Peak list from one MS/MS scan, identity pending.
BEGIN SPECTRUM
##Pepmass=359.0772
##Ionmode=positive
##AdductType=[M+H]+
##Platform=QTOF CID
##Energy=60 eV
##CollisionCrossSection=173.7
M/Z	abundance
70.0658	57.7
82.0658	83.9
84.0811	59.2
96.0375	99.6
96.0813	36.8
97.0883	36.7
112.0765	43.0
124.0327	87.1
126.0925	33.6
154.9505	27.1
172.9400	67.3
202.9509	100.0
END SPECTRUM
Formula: C15H20BrFN2O2
Smiles: CNCC1CCCN(C(=O)COc2ccc(Br)cc2F)C1
